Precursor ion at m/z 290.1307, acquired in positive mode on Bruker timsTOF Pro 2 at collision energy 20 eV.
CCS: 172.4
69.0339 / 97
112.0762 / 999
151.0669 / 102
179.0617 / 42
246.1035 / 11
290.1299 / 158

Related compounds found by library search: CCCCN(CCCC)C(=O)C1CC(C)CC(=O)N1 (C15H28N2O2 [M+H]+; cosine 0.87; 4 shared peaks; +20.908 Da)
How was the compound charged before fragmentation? [M+H]+
Possible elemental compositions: C8H16FN9S (+0.3 ppm), C15H16FN3O2 (+2.7 ppm), C12H20FN3O2S (-9.0 ppm); 25 CHNOPSFCl formulas within 10 ppm
Chemical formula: C15H16FN3O2
IHD? 9
Please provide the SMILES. Cc1ccc(-c2noc(C3CC(C)CC(=O)N3)n2)c(F)c1
